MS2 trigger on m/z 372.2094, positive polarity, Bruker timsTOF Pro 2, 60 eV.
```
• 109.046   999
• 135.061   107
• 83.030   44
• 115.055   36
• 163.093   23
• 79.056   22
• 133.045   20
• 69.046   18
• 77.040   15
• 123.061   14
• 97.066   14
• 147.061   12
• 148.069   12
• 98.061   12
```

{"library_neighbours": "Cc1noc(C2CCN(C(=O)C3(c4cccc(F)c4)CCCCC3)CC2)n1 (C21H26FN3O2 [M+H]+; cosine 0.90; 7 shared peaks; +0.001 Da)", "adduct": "[M+H]+", "formula": "C21H26FN3O2", "fragments": "135.061 C9H8F+, 109.046 C7H6F+", "diagnostic_ions": "109.046 = fluorobenzyl", "smiles": "O=C(NC1CC(Cn2ccnc2)CC1O)C1(Cc2cccc(F)c2)CCC1"}
